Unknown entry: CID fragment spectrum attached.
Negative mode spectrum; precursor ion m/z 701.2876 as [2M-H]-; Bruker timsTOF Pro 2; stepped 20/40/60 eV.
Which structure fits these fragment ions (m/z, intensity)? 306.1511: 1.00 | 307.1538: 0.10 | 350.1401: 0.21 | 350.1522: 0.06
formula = C21H21NO4
groups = carboxylic acid, amide, benzene ring
smiles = O=C(O)C1CN(C(=O)c2ccc(C3CCOCC3)cc2)c2ccccc21
name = 1-[4-(oxan-4-yl)benzoyl]-2,3-dihydro-1H-indole-3-carboxylic acid
